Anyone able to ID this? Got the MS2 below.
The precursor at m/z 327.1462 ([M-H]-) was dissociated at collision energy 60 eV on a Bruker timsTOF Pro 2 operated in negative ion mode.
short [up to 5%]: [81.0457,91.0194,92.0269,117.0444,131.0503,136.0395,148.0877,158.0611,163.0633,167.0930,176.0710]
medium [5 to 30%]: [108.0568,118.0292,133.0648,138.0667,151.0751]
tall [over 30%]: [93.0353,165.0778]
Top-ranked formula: C17H20N4O3. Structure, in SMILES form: C1OCCC1c1nnc(CNC(=O)c2ccccc2OCC=C)[nH]1.
